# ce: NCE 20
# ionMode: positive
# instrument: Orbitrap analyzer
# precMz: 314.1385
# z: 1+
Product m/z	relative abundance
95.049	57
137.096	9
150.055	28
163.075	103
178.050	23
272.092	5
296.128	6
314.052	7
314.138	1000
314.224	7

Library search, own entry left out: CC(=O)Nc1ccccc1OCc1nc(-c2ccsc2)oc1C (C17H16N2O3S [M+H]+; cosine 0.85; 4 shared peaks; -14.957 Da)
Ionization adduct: [M+H]+
Monoisotopic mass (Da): 313.1314
Determine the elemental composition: C18H19NO4
Product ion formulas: 163.075 C10H11O2+; 95.049 C6H7O+
SMILES: c1ccc(C(=O)Nc2ccc3c(c2)OCCO3)cc1OCCC
